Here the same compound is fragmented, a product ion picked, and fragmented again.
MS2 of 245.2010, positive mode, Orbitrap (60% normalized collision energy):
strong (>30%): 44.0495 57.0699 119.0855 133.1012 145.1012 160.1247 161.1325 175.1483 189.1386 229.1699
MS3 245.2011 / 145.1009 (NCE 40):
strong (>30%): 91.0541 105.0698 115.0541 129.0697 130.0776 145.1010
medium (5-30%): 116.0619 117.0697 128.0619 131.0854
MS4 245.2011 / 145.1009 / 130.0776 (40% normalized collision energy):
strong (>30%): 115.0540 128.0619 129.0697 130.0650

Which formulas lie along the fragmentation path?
C16H25N2+, minus C5H12N2 gives C11H13+, minus CH3 gives C10H10+
- Which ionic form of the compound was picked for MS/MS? [M+H]+
- Molecular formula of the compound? C16H24N2
- Structural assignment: Cc1cc(C(C)(C)C)cc(C)c1CC1=NCCN1
- Name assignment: xylometazoline
